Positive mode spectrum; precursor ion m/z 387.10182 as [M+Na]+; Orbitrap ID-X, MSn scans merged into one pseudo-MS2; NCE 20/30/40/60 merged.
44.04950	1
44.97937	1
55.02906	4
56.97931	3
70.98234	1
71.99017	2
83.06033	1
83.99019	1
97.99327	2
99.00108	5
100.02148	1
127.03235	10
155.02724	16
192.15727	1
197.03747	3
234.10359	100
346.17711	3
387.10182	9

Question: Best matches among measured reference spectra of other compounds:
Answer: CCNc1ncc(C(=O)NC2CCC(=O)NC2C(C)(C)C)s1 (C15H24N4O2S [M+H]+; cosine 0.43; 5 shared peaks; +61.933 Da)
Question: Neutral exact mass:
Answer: 364.1125
Question: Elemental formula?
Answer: C17H21ClN4OS
Question: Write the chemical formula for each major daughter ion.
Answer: 234.10359 C10H17N3NaS+, 127.03235 C5H7N2S+, 55.02906 C2H3N2+
Question: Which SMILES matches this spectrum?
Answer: Cc1nc(CN2CCCN(C(=O)Nc3cccc(Cl)c3)CC2)cs1
